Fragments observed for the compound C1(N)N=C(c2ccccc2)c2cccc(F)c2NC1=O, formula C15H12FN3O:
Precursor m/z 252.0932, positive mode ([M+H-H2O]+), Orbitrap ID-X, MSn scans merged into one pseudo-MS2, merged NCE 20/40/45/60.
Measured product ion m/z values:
# Minor
165.046 / 179.060
# Moderate
100.018 / 147.035 / 150.046 / 151.054 / 169.065 / 177.057 / 178.065
# Major
225.082 / 252.093
